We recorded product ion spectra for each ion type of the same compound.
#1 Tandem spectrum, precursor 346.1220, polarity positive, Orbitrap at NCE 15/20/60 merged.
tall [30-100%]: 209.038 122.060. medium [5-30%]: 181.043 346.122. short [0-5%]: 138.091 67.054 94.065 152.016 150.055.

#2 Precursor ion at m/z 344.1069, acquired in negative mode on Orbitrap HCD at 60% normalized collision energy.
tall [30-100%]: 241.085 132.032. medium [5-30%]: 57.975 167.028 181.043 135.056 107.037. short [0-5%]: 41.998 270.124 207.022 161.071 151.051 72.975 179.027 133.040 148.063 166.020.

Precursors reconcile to 345.1147 from 346.1220 as [M+H]+, 345.1142 from 344.1069 as [M-H]-.
{"formula": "C17H19N3O3S", "fragments": "from the [M-H]- precursor, 181.043 C8H9N2OS-, 167.028 C7H7N2OS-, 135.056 C7H7N2O-, 107.037 C6H5NO-, 57.975 CNS-", "smiles": "S(CC(=O)Nc1ccc(OCC)cc1)c1nc(=O)c2c([nH]1)CCC2"}
